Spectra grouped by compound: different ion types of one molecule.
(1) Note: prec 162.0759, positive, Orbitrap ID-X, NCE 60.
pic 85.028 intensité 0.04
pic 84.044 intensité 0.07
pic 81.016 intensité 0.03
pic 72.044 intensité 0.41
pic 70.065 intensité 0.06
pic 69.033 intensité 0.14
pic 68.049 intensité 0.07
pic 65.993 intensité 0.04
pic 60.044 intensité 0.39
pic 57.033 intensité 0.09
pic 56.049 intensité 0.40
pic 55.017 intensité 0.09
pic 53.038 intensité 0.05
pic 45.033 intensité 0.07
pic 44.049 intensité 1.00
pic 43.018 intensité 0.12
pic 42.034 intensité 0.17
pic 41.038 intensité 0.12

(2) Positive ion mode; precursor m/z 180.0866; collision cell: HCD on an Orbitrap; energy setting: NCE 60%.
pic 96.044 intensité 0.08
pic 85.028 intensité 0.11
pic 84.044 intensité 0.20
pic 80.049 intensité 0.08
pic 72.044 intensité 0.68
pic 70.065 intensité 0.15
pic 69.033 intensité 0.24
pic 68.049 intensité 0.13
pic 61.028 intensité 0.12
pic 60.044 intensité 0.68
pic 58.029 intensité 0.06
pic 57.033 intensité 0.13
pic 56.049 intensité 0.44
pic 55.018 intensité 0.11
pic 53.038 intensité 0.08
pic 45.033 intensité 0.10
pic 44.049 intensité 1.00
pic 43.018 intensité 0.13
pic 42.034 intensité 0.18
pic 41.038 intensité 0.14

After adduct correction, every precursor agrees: 179.0792 from 162.0759 as [M+H-H2O]+, 179.0793 from 180.0866 as [M+H]+.
FORMULA: C6H13NO5
FRAGMENTS: from the [M+H-H2O]+ precursor, 72.044 C3H6NO+; 60.044 C2H6NO+; 56.049 C3H6N+; 44.049 C2H6N+; 42.034 C2H4N+
CLASS: Organic oxygen compounds > Organooxygen compounds
SMILES: NC(C(O)C=O)C(O)C(O)CO
NAME: Kanosamine
